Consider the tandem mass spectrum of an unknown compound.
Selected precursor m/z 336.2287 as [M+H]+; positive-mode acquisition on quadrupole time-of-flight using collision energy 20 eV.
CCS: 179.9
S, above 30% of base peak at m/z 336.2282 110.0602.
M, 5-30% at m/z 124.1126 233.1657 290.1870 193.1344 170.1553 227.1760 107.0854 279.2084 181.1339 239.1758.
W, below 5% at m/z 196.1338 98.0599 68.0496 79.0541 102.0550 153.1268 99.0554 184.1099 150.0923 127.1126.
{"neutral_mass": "335.2209", "precursor_ion": "C18H30N3O3+", "fragments": "290.1870 C16H24N3O2+, 193.1344 C11H17N2O+, 170.1553 C10H20NO+, 124.1126 C8H14N+, 110.0602 C6H8NO+", "neutral_losses": "C2H6O (ethanol) to 290.1870", "formula": "C18H29N3O3", "rdbe": "6", "groups": "urea", "smiles": "CCOC1CC(NC(=O)N(C)Cc2c(C)noc2C)C12CCCC2", "name": "1-[(3,5-dimethyl-1,2-oxazol-4-yl)methyl]-3-{3-ethoxyspiro[3.4]octan-1-yl}-1-methylurea"}
